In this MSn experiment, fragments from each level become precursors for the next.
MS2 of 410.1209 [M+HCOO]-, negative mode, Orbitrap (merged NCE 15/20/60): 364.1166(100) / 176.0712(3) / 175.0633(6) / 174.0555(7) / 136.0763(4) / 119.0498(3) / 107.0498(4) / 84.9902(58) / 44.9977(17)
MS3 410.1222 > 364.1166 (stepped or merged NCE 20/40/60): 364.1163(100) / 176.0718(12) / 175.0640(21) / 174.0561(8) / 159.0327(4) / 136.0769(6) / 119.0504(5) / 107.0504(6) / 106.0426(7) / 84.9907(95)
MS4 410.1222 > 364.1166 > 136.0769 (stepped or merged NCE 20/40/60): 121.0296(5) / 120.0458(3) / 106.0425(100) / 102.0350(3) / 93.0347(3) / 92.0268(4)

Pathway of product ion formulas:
C20H19F3NO5- -(CH2O2)-> C19H17F3NO3- -(C11H7F3O2)-> C8H10NO-
{"formula": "C19H18F3NO3", "smiles": "CN(Cc1cccc(O)c1)C(=O)C1CC1c1ccccc1OC(F)(F)F"}
